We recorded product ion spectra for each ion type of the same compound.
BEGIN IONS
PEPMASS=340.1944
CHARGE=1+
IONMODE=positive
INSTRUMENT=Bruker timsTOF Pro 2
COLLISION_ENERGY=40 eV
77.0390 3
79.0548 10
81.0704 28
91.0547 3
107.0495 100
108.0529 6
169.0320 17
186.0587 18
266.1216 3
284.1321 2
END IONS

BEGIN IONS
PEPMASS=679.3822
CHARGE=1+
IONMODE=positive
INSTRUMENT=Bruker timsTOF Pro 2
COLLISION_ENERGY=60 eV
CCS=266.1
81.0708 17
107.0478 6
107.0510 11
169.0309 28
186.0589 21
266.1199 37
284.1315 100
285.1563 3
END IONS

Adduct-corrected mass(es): 339.1871 from 340.1944 as [M+H]+; 339.1875 from 679.3822 as [2M+H]+.
FORMULA	C18H29NO3S
FRAGMENTS	from the [2M+H]+ precursor, 284.1315 C14H22NO3S+, 266.1199 C14H20NO2S+, 186.0589 C8H12NO2S+, 169.0309 C8H9O2S+, 81.0708 C6H9+
SMILES	c1cc(S(C)(=O)=O)ccc1CNC1CC(OC(C)(C)C)C1(C)C
